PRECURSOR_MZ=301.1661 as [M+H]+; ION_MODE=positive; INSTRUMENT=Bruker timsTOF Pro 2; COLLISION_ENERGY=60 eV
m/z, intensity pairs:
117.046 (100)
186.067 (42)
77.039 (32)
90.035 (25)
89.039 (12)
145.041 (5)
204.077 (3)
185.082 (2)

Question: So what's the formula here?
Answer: C16H20N4O2
Question: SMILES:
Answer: COCC1(NC(=O)c2nc(C)n(-c3ccccc3)n2)CCC1
